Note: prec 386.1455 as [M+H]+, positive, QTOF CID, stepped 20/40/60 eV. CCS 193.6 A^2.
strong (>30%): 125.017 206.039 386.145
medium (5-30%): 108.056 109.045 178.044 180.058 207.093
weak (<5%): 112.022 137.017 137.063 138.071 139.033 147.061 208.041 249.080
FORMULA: C19H20FN5OS
SMILES: Cc1nc(-c2cnn(C)c2)sc1C(=O)N1CCNCC1c1cccc(F)c1
NAME: 2-(3-fluorophenyl)-1-[4-methyl-2-(1-methyl-1H-pyrazol-4-yl)-1,3-thiazole-5-carbonyl]piperazine
